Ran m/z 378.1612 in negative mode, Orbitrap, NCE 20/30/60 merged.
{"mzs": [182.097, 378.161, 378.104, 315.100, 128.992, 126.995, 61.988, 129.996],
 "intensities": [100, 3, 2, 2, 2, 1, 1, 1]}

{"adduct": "[M-H]-", "formula": "C25H21N3O", "fragments": "182.097 C13H12N-", "class": "Organoheterocyclic compounds > Pyridines and derivatives > Phenylpyridines", "smiles": "Cc1cc(-c2ccc(CC(=O)Nc3ccc(-c4cccnc4)cc3)cc2)ccn1", "name": "Wnt-C59"}
